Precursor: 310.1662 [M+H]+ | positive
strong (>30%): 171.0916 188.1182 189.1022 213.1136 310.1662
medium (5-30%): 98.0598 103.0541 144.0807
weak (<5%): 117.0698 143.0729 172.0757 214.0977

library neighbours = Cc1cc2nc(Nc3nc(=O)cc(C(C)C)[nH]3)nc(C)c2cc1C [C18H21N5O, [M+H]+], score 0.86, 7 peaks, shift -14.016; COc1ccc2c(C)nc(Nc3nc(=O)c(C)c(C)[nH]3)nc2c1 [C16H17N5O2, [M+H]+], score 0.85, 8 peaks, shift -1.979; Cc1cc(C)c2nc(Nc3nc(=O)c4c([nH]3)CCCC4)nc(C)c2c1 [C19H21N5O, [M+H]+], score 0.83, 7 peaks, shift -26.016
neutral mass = 309.1590
candidate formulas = C17H19N5O (-0.1 ppm), C9H20F5N5O (+0.4 ppm), C14H28FNOS2 (-2.3 ppm), C16H23NO5 (+4.2 ppm); 11 CHNOPSFCl formulas within 5 ppm
formula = C17H19N5O
fragments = 188.1182 C11H14N3+, 171.0916 C11H11N2+
rdbe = 11
smiles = Cc1cc(C)c2nc(Nc3nc(=O)c(C)c(C)[nH]3)nc(C)c2c1
instrument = Orbitrap ID-X, MSn scans merged into one pseudo-MS2
collision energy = stepped or merged NCE 20/40/60
